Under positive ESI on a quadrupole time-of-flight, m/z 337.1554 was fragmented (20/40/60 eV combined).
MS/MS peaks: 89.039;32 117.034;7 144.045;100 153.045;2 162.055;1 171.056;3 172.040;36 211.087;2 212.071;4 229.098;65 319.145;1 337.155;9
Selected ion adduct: [M+H]+. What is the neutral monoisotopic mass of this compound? 336.1474. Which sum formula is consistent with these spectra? C20H20N2O3. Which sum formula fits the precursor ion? C20H21N2O3+. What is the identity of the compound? N-[2-(3-methylphenoxy)propyl]-1-oxo-1,2-dihydroisoquinoline-3-carboxamide. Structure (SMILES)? Cc1cccc(OC(C)CNC(=O)c2cc3ccccc3c(=O)[nH]2)c1.
